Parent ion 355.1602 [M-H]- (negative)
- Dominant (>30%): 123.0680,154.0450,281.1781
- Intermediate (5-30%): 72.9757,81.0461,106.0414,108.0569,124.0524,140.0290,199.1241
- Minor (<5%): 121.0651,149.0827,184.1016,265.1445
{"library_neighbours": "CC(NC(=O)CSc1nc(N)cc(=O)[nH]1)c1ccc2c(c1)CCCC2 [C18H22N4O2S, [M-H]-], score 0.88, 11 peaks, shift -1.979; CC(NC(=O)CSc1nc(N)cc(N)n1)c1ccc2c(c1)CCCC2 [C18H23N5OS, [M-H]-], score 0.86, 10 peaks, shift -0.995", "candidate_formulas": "C19H24N4OS (+1.1 ppm), C10H24N6O8 (+5.4 ppm), C15H30ClFN2O2S (-7.2 ppm), C13H29ClN4O3S (+7.3 ppm); 60 CHNOPSFCl formulas within 10 ppm", "formula": "C19H24N4OS", "groups": "amide; thioether; benzene ring; pyrimidine", "smiles": "Cc1cc(N)nc(SCC(=O)NC(C)c2ccc3c(c2)CCCC3)n1", "instrument": "Bruker timsTOF Pro 2", "collision_energy": "40 eV", "ccs": "185.4"}
